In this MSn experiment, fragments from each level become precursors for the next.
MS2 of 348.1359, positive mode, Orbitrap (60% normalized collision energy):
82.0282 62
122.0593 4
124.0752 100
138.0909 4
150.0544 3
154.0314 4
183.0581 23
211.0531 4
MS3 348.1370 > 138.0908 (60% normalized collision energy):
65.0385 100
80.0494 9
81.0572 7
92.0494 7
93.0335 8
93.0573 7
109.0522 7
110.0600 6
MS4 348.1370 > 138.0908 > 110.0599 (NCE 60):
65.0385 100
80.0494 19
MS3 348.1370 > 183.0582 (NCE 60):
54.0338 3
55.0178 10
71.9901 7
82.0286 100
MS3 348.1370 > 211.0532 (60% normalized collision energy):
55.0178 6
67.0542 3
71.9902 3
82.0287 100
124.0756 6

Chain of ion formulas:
C17H22N3O3S+ -(C9H10N2O2S)-> C8H12NO+ -(C2H4)-> C6H8NO+
C17H22N3O3S+ -(C9H11NO2)-> C8H11N2OS+
C17H22N3O3S+ -(C8H11NO)-> C9H11N2O2S+
Adduct	[M+H]+
Formula	C17H21N3O3S
Smiles	CCCc1cc(=O)nc(SCC(=O)Nc2ccc(OCC)cc2)[nH]1
